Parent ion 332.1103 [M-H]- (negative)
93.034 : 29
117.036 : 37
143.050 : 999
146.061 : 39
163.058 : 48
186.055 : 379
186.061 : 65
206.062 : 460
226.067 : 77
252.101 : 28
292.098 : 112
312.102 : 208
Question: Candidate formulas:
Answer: C18H17F2NO3 (-0.2 ppm), C21H16FNO2 (+3.2 ppm), C10H25Cl2N5OS (+5.7 ppm); 62 CHNOPSFCl formulas within 10 ppm
Question: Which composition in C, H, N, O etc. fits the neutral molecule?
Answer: C18H17F2NO3
Question: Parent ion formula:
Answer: C18H16F2NO3-
Question: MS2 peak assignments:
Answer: 206.062 C11H9FNO2-, 186.055 C11H8NO2-, 143.050 C10H7O-
Question: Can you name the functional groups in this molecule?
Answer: amide; phenol; benzene ring
Question: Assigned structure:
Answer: O=C(NCc1ccc(O)cc1)C1Cc2ccccc2OC1C(F)F
Question: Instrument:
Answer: Bruker timsTOF Pro 2
Question: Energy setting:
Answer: 20/40/60 eV combined
Question: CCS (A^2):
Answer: 179.0
